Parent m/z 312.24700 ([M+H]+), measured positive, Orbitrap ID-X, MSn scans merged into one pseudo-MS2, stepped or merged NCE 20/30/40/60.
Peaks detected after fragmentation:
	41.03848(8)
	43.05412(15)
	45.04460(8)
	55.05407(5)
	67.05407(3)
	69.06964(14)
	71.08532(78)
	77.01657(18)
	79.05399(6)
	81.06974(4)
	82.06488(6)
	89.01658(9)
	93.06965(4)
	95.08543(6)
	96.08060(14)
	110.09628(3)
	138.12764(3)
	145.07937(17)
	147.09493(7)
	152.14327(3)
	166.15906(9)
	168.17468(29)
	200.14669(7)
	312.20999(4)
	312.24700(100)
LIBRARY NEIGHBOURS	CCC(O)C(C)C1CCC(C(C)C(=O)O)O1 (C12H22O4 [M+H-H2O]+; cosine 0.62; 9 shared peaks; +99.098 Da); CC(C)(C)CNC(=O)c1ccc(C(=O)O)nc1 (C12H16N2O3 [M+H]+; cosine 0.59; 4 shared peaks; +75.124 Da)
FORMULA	C17H33N3S
SMILES	CCC(C)(C)C1CCC2(CC1)N=C(S)N(CCC(C)C)N2
